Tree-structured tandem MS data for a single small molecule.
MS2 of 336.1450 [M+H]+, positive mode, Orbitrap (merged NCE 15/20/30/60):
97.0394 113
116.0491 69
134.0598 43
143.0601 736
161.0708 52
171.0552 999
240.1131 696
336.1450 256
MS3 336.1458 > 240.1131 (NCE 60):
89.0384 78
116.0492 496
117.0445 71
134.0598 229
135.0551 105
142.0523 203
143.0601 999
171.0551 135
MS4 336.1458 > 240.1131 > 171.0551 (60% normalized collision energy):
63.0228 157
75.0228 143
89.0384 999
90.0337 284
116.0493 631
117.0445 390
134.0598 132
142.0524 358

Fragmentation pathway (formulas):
C18H18N5O2+ -(C4H4N2O)-> C14H14N3O+ -(C4H7N)-> C10H7N2O+
Q: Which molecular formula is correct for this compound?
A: C18H17N5O2
Q: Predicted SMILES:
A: O=C(c1cccc(-n2cccn2)c1)N1CCC(Oc2ncccn2)C1
